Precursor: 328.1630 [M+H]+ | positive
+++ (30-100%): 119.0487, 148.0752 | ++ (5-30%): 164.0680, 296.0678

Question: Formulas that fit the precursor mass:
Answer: C16H20F3N3O (-0.4 ppm), C11H26N3O6P (-0.6 ppm), C11H18FN9O2 (-3.1 ppm); 18 CHNOPSFCl formulas within 5 ppm
Question: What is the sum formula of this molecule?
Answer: C16H20F3N3O
Question: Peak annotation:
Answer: 164.0680 C7H9F3N+; 148.0752 C9H10NO+; 119.0487 C8H7O+
Question: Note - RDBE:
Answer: 7
Question: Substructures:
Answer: amide, primary amine, secondary amine, benzene ring, piperidine, pyrrolidine, trifluoromethyl
Question: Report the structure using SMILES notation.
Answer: C(N)Cc1ccc(C(=O)NCC23CNCC2(C(F)(F)F)C3)cc1
Question: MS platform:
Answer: Orbitrap ID-X
Question: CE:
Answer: 30% (normalized)
